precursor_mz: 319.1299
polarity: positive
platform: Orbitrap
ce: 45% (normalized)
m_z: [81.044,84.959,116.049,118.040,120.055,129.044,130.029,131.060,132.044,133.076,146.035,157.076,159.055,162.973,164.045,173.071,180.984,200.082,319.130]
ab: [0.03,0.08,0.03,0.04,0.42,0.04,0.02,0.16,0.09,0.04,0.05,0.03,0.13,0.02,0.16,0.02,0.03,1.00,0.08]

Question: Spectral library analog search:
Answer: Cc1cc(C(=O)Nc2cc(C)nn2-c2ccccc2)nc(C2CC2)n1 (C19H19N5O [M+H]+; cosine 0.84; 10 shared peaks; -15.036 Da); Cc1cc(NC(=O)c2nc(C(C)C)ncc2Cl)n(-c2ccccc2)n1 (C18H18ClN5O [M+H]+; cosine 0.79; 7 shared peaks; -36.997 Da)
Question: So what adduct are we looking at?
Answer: [M+H]+
Question: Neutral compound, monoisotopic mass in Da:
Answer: 318.1229
Question: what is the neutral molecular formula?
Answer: C17H14N6O
Question: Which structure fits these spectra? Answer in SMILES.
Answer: Cc1cc(NC(=O)c2ccc3nccn3n2)n(-c2ccccc2)n1
